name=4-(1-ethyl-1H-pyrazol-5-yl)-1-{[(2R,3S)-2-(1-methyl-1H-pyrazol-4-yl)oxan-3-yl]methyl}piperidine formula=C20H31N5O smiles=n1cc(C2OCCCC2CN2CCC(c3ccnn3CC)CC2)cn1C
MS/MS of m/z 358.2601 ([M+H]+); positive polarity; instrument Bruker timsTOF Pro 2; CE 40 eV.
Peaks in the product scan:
109.076;2.2 "C6H9N2+"
121.076;5.6 "C7H9N2+"
135.092;6.8 "C8H11N2+"
149.108;25.3 "C9H13N2+"
151.123;12.7 "C9H15N2+"
163.124;2.1 "C10H15N2+"
192.150;100.0 "C11H18N3+"
CCS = 188.2
